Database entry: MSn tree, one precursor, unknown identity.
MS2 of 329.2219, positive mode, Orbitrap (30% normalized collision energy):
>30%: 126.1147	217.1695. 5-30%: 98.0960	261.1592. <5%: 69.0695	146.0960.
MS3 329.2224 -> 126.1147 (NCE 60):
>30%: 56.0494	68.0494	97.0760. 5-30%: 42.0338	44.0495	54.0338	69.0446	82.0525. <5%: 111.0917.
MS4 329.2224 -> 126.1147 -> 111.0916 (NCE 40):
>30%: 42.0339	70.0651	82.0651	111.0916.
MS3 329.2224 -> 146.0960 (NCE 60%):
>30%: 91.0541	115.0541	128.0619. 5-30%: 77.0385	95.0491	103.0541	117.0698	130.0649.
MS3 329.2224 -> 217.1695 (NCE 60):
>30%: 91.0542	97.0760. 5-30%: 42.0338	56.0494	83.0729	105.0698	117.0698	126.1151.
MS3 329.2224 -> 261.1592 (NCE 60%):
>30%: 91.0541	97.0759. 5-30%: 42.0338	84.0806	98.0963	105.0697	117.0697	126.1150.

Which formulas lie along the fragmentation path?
C20H29N2O2+ -(C13H15O2)-> C7H14N2+ -(CH3)-> C6H11N2+
C20H29N2O2+ -(C10H17NO2)-> C10H12N+
C20H29N2O2+ -(C6H8O2)-> C14H21N2+
C20H29N2O2+ -(C5H8)-> C15H21N2O2+
Question: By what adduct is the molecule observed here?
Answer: [M+H]+
Question: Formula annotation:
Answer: C20H28N2O2
Question: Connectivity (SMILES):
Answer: O=C(OC1CCCC1)N1CCN(C2CC2)CC1Cc1ccccc1
